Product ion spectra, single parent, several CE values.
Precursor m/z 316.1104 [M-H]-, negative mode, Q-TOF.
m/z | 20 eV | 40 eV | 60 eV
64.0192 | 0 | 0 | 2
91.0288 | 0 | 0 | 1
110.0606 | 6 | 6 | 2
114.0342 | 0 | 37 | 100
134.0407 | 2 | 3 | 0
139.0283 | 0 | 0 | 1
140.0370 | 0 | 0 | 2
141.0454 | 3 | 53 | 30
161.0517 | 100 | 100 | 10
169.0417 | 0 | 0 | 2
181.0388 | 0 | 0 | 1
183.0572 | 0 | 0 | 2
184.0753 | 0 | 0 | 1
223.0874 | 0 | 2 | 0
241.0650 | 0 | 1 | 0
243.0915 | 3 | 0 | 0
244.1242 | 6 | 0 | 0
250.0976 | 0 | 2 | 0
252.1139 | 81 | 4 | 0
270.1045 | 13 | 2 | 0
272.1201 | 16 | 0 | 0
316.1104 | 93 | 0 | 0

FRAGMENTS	272.1201 C15H15FN3O-, 270.1045 C15H13FN3O-, 252.1139 C15H14N3O-, 161.0517 C9H6FN2-, 141.0454 C9H5N2-
FORMULA	C16H16FN3O3
SMILES	O=C(O)C1CCCCN1C(=O)c1ccc(-n2cccn2)c(F)c1
